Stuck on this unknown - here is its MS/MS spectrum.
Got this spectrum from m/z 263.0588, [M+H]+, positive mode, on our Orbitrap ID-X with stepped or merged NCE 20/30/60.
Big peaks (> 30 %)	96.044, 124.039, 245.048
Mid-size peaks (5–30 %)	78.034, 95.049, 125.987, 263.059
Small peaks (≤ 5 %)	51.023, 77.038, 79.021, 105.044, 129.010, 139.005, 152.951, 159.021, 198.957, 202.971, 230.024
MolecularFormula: C13H11ClN2O2. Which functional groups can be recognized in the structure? amide; methoxy; benzene ring; pyridine; aryl chloride. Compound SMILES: C(=O)(Nc1ccc(Cl)c(OC)c1)c1ccccn1.
